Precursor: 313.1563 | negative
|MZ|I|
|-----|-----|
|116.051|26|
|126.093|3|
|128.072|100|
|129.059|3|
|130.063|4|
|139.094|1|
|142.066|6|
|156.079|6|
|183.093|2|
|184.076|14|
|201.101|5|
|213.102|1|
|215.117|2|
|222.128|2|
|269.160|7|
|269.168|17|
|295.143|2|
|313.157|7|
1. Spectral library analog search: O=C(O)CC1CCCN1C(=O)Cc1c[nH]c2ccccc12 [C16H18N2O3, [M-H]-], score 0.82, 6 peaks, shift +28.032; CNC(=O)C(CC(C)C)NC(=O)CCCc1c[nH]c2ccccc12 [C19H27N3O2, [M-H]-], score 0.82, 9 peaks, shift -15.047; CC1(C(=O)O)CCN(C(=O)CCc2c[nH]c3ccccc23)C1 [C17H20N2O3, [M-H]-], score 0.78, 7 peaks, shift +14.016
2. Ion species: [M-H]-
3. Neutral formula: C18H22N2O3
4. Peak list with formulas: 269.168 C17H21N2O-, 184.076 C12H10NO-, 156.079 C8H12O3-, 142.066 C10H8N-, 128.072 C6H10NO2-, 126.093 C7H12NO-, 116.051 C8H6N-
5. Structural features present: carboxylic acid; amide; benzene ring; indole; piperidine
6. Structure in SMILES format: O=C(O)C1CCN(C(=O)CCCc2c[nH]c3ccccc23)CC1
7. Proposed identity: 1-[4-(1H-indol-3-yl)butanoyl]piperidine-4-carboxylic acid
8. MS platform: Bruker timsTOF Pro 2
9. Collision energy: 40 eV
10. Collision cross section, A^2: 181.5
